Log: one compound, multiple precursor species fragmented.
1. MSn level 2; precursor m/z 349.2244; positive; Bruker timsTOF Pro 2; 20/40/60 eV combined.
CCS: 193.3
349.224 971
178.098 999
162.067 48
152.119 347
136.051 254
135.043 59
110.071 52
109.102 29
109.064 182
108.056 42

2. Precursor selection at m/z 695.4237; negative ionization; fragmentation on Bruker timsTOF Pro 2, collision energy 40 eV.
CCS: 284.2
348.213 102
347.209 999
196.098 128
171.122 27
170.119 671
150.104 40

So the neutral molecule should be 348.2171 from 349.2244 as [M+H]+, 348.2155 from 695.4237 as [2M-H]-.
{"formula": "C18H28N4O3", "fragments": "from the [M+H]+ precursor, 178.098 C9H12N3O+, 152.119 C8H14N3+, 136.051 C6H6N3O+, 135.043 C8H7O2+, 109.064 C7H9O+", "smiles": "CC(C)Cc1ncc(NC(=O)NC(C)C2CC(C(=O)O)C2(C)C)cn1"}
